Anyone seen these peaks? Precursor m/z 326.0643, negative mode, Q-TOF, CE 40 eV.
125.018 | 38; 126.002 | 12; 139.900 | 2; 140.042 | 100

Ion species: [M+HCOO]-. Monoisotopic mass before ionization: 281.0657. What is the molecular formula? C12H15N3OS2. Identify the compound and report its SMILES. CC(C)c1cnc(NCc2cc(C(N)=O)cs2)s1.
